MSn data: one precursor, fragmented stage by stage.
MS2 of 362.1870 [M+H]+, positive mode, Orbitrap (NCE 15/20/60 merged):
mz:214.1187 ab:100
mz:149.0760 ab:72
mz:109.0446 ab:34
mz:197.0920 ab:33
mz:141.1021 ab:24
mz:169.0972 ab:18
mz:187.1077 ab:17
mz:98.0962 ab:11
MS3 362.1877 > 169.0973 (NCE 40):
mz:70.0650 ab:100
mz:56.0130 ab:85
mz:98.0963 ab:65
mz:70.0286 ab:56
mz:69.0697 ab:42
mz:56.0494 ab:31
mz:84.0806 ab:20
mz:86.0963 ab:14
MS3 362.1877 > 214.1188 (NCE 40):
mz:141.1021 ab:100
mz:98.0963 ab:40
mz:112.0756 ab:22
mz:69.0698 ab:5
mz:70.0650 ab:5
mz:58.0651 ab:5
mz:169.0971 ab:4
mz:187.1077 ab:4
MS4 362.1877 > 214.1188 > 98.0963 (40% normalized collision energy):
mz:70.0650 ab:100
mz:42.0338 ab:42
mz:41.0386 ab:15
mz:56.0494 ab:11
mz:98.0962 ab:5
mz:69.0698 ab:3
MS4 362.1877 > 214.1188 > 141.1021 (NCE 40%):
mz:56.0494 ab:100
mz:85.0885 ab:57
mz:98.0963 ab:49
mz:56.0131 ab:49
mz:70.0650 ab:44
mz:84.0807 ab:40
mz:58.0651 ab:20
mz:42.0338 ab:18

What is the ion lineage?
C19H25FN3O3+ -(C11H12FNO)-> C8H13N2O2+
C19H25FN3O3+ -(C10H9F)-> C9H16N3O3+ -(C3H4N2O3)-> C6H12N+
C19H25FN3O3+ -(C10H9F)-> C9H16N3O3+ -(C2H3NO2)-> C7H13N2O+
Question: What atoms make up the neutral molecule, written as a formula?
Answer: C19H24FN3O3
Question: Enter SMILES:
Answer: CCC1(CC)NC(=O)N(CC(=O)NC2CCCc3ccc(F)cc32)C1=O
